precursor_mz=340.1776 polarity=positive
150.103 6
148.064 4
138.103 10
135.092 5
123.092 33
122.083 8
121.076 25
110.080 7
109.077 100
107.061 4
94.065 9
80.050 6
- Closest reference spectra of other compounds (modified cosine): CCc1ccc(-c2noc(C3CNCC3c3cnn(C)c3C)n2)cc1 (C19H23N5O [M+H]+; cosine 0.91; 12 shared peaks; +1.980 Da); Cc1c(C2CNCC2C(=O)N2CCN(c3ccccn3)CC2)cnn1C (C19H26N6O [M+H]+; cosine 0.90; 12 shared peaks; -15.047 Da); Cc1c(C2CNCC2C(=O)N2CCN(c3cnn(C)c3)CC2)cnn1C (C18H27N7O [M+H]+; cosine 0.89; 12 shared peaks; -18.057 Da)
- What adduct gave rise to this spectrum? [M+H]+
- From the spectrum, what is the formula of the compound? C18H21N5O2
- Can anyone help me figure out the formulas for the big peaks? 138.103 C7H12N3+, 123.092 C7H11N2+, 121.076 C7H9N2+, 109.077 C6H9N2+, 94.065 C6H8N+
- Write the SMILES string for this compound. COc1ccccc1-c1noc(C2CNCC2c2cnn(C)c2C)n1
- Which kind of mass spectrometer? Bruker timsTOF Pro 2
- Collision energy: 60 eV
- Collision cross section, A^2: 189.1
